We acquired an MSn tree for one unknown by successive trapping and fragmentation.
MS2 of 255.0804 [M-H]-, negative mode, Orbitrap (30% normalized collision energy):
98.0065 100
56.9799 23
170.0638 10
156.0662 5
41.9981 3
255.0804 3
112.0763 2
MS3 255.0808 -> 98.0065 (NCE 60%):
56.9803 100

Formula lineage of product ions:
C11H15N2O3S- -(C7H11NO3)-> C4H4NS-
{"formula": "C11H16N2O3S", "smiles": "Cc1ncc(C(=O)NC(CC(C)C)C(=O)O)s1"}
